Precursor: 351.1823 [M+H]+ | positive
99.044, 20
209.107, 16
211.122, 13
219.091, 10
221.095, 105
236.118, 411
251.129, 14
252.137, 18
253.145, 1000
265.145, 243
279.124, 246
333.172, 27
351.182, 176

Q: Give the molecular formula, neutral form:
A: C20H22N4O2
Q: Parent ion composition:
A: C20H23N4O2+
Q: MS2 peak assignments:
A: 279.124 C16H15N4O+, 265.145 C16H17N4+, 253.145 C15H17N4+, 236.118 C15H14N3+
Q: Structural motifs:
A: amide, benzene ring, pyrimidine
Q: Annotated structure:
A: Cc1cccc(-n2c(C)c(C)c3c(NC(=O)C4CCOC4)ncnc32)c1
Q: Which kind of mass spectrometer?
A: Bruker timsTOF Pro 2
Q: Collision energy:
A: 40 eV
Q: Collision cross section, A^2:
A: 187.2
